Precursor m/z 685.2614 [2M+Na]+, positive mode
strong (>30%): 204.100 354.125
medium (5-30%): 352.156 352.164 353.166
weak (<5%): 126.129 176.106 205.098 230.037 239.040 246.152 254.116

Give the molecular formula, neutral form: C17H21N3O2S. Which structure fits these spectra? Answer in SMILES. O=C(CC1CCCCC1)NCC(=O)Nc1nc2ccccc2s1. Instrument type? Bruker timsTOF Pro 2. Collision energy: 60 eV. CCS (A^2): 258.2.
